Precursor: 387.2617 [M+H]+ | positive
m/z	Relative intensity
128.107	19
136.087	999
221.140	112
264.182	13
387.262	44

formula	C19H30N8O
fragments	221.140 C11H17N4O+; 136.087 C7H10N3+
rdbe	9
smiles	c1(C)cc(N2CCCC(NC(=O)N(C)Cc3cnc(N(C)C)nc3)C2)n(C)n1
instrument	Orbitrap ID-X
collision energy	NCE 20%
